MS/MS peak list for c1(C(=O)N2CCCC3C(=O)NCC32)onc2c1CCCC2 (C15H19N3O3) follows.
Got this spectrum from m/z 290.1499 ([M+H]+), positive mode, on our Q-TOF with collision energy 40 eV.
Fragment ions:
**medium [5-30%]** 77.0392 [C6H5+] / 80.0139 [C4H2NO+] / 81.0336 [C5H5O+] / 81.0704 [C6H9+] / 82.0291 [C4H4NO+] / 93.0579 [C6H7N+] / 94.0651 [C6H8N+] / 96.0814 [C6H10N+] / 99.0563 [C4H7N2O+] / 139.0875 [C7H11N2O+] / 141.1035 [C7H13N2O+] / 167.0818 [C8H11N2O2+]
**large [>30%]** 122.0607 [C7H8NO+] / 124.0762 [C7H10NO+] / 150.0555 [C8H8NO2+]
CCS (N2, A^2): 169.4
